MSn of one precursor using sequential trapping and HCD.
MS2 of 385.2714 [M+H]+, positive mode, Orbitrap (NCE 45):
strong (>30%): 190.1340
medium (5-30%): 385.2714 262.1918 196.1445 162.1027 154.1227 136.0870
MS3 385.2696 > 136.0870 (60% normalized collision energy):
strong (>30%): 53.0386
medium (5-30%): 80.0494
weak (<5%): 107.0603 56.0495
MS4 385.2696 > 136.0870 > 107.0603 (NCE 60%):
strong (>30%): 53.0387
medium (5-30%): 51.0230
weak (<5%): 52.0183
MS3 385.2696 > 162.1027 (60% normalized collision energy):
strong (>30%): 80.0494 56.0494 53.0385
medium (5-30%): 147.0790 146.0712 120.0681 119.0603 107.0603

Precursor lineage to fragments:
C21H33N6O+ -(C14H23N3O)-> C7H10N3+ -(CH3N)-> C6H7N2+
C21H33N6O+ -(C12H21N3O)-> C9H12N3+
Which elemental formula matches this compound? C21H32N6O. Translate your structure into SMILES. CCc1cc(N2CCCC(Nc3cc(COC)nc(C(C)(C)C)n3)C2)ncn1.
